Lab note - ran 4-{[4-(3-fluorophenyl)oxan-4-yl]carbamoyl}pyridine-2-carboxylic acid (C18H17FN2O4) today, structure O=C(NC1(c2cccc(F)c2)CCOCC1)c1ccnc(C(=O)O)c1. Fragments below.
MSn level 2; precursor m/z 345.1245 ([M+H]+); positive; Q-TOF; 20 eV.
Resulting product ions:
149.0351 11 C7H5N2O2+
161.0782 6 C11H10F+
167.0460 22
179.0869 15 C11H12FO+
228.0826 26
299.1187 22 C17H16FN2O2+
327.1149 28 C18H16FN2O3+
345.1257 100 C18H18FN2O4+
